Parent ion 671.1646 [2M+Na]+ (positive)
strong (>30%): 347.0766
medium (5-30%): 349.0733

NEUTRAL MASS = 324.0868
FORMULA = C11H15F3N4O2S
INSTRUMENT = Bruker timsTOF Pro 2
COLLISION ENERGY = 40 eV
CCS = 235.6
